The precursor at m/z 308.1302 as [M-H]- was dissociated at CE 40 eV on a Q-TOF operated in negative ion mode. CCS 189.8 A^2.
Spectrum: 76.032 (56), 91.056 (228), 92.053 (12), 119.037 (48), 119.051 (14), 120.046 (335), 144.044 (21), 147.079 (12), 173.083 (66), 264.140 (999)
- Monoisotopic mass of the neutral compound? 309.1365
- Formula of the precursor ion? C19H18NO3-
- Annotated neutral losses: CO2 (carbon dioxide) to 264.140
- Molecular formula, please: C19H19NO3
- Suggested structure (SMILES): O=C(O)c1ccc(C(=O)NC(Cc2ccccc2)C2CC2)cc1
